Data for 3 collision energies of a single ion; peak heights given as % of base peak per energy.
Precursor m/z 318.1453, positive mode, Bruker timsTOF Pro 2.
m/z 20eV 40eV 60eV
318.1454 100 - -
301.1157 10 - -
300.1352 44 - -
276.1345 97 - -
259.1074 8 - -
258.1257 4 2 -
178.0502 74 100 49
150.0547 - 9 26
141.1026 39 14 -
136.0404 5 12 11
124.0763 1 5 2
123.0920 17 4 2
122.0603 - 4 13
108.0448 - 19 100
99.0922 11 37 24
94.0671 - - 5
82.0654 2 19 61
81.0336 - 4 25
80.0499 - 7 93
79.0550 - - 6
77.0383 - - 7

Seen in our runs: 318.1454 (C16H20N3O4+) tops the low-energy scan, 108.0448 (C6H6NO+) tops the high-energy scan.
Ion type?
[M+H]+
What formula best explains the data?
C16H19N3O4
What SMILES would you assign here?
CC(=O)Nc1ccc(O)c(C(=O)N2C3CCC2CC(=O)NC3)c1
